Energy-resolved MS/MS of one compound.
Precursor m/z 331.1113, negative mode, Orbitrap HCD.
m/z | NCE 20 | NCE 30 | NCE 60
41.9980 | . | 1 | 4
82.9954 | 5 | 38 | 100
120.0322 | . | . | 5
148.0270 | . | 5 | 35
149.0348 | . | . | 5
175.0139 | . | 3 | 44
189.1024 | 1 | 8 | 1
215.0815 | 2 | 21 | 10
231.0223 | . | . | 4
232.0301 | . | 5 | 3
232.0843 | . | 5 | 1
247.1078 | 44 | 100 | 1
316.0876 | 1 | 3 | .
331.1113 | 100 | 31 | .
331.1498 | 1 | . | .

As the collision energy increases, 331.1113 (C17H19N2O3S-) gives way to 82.9954 (C4H3S-) as the dominant ion.
{"adduct": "[M-H]-", "fragments": "247.1078 C13H15N2O3-, 215.0815 C12H11N2O2-, 82.9954 C4H3S-", "formula": "C17H20N2O3S", "smiles": "CCCCC(=O)Nc1ccc(NC(=O)c2cccs2)cc1OC", "name": "N-[3-methoxy-4-(pentanoylamino)phenyl]thiophene-2-carboxamide"}
